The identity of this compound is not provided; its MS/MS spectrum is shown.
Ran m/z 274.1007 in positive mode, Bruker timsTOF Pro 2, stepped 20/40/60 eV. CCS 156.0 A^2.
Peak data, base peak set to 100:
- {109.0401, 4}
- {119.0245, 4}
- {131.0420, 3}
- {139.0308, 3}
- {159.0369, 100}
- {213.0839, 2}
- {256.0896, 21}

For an [M+H]+ ion, the uncharged species has mass 274.1007 - 1.0073 = 273.0934 Da.
A 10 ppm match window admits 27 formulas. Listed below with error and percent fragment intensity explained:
C12H17FNO3P +1.5 ppm, 100%
C11H13F2N3O3 +3.4 ppm, 100%
C15H16NO2P +5.7 ppm, 98%
C14H12FN3O2 +7.6 ppm, 98%
Tied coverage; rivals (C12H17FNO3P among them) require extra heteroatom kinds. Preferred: C11H13F2N3O3, +3.4 ppm, RDBE 6.
Product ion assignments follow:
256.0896 C11H12F2N3O2+, loss of water (H2O)
159.0369 C6H5F2N2O+, loss of C5H9NO2
139.0308 C6H4FN2O+, loss of C5H10FNO2
119.0245 C6H3N2O+, loss of C5H11F2NO2
109.0401 C5H5N2O+, loss of C6H9F2NO2
Suggested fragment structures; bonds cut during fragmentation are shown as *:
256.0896 *C(=O)C1(CNC(=O)c2cnn(C)c2C(F)F)CC1
159.0369 *C(=O)c1cnn(C)c1C(F)F
109.0401 *C(=O)c1cnn(C)c1*
Taken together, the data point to Cn1ncc(C(=O)NCC2(C(=O)O)CC2)c1C(F)F (C11H13F2N3O3).
